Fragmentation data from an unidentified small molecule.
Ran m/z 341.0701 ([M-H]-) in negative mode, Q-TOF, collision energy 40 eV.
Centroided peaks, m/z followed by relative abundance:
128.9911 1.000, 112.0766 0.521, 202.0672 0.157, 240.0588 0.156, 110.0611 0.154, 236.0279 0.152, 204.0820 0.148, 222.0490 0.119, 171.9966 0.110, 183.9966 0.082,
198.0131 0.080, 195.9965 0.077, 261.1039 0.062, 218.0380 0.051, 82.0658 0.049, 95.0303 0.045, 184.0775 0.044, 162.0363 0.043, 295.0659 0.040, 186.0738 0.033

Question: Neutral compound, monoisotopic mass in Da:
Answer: 342.0783
Question: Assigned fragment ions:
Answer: 236.0279 C12H8ClFNO-; 222.0490 C12H10ClFN-; 202.0672 C12H9FNO-; 183.9966 C8H4ClFNO-; 171.9966 C7H4ClFNO-; 128.9911 C6H3ClF-; 112.0766 C6H10NO-; 110.0611 C6H8NO-
Question: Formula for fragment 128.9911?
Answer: C6H3ClF-
Question: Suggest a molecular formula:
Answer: C15H16ClFN2O4
Question: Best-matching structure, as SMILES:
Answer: CNC(=O)C1CCC(C(=O)O)N(C(=O)c2ccc(F)c(Cl)c2)C1
